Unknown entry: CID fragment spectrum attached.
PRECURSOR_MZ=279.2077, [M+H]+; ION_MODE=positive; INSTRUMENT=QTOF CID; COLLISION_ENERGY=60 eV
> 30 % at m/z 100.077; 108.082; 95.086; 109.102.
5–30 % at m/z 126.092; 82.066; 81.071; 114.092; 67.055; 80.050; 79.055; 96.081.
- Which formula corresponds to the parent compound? C16H26N2O2
- Suggested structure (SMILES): O=C(CC1CC2CCC1C2)N1CC(N2CCC(O)C2)C1
